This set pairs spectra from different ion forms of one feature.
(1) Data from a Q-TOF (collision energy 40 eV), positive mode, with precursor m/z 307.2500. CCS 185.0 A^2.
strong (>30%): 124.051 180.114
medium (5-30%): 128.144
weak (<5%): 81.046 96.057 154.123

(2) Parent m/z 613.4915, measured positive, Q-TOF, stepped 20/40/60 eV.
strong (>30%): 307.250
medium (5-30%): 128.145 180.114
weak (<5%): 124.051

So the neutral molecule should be 306.2427 from 307.2500 as [M+H]+; 306.2421 from 613.4915 as [2M+H]+.
Question: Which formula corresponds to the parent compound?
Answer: C17H30N4O
Question: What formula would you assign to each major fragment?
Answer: from the [2M+H]+ precursor, 307.250 C17H31N4O+, 180.114 C9H14N3O+, 128.145 C8H18N+
Question: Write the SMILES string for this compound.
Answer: C(=O)(Nc1cnn(CC(C)C)c1C)N1CCCC(C)(C)CC1
Question: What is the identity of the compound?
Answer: 4,4-dimethyl-N-[5-methyl-1-(2-methylpropyl)-1H-pyrazol-4-yl]azepane-1-carboxamide
